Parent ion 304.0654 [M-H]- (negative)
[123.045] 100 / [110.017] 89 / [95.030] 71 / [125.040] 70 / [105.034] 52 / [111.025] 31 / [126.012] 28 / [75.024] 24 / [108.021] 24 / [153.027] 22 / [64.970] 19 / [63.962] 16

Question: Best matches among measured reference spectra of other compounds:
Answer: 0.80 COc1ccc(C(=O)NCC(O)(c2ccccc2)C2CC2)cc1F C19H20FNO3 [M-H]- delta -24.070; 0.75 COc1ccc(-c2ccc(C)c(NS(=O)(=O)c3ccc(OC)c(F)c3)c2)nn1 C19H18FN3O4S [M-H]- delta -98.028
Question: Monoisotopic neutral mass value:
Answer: 305.0733
Question: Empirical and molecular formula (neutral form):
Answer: C12H16FNO5S
Question: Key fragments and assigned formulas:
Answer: 125.040 C7H6FO-, 111.025 C6H4FO-, 110.017 C6H3FO-, 105.034 C7H5O-, 95.030 C6H4F-
Question: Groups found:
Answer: carboxylic acid, methoxy, sulfonamide, benzene ring, aryl fluoride
Question: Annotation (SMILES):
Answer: CCCN(CC(=O)O)S(=O)(=O)c1ccc(OC)c(F)c1
Question: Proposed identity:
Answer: 2-(N-propyl-3-fluoro-4-methoxybenzenesulfonamido)acetic acid
Question: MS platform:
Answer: Orbitrap ID-X
Question: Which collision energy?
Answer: 60% (normalized)
